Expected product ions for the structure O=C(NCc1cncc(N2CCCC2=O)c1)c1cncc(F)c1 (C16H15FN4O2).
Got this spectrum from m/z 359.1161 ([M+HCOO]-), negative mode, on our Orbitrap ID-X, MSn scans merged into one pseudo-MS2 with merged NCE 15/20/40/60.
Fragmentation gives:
313.1104 100 C16H14FN4O2-
96.0253 71 C5H3FN-
216.0777 25 C11H10N3O2-
143.0614 15 C9H7N2-
76.0192 12 C5H2N-
161.0718 9 C9H9N2O-
50.0035 7 C3N-
41.9983 5 CNO-
188.0827 5 C10H10N3O-
49.0082 4 C4H-
44.9977 4
